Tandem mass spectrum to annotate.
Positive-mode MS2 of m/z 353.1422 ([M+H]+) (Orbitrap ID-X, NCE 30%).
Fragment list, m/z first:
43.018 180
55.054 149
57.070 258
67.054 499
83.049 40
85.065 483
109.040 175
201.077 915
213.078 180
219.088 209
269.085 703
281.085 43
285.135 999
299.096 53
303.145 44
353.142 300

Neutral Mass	352.1347
Precursor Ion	C16H19F2N4O3+
Diagnostic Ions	57.070 = butyl cation
Formula	C16H18F2N4O3
Smiles	Cc1c(C(=O)Nc2ccc(OC(F)F)nc2)cnn1C1CCOCC1
Name	N-[6-(difluoromethoxy)pyridin-3-yl]-5-methyl-1-(oxan-4-yl)-1H-pyrazole-4-carboxamide
